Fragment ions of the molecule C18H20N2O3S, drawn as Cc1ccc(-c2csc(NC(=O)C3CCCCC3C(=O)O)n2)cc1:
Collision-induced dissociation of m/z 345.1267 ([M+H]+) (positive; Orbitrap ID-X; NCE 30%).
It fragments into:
masses = [81.070,109.065,127.075,155.070,191.064,217.043,327.116,345.127];
heights = [55,45,27,52,999,53,596,103];
